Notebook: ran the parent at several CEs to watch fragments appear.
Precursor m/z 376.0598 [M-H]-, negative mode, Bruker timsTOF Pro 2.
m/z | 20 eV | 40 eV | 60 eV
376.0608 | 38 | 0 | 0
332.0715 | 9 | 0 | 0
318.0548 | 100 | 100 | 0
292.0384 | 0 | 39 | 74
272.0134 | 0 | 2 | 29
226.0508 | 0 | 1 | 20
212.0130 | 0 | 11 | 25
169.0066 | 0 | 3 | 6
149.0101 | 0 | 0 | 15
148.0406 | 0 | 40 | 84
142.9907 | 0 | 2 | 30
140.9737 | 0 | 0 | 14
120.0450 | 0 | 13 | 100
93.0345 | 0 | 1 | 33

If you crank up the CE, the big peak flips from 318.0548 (C16H13ClNO4-) to 120.0450 (C7H6NO-).
- Label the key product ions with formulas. 318.0548 C16H13ClNO4-; 292.0384 C14H11ClNO4-; 272.0134 C14H7ClNO3-; 212.0130 C9H7ClNO3-; 148.0406 C8H6NO2-; 142.9907 C6H4ClO2-; 140.9737 C6H2ClO2-; 120.0450 C7H6NO-
- Suggest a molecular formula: C18H16ClNO6
- Give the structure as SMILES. O=C(O)COc1cccc(CNC(=O)c2cc(Cl)c3c(c2)OCCO3)c1
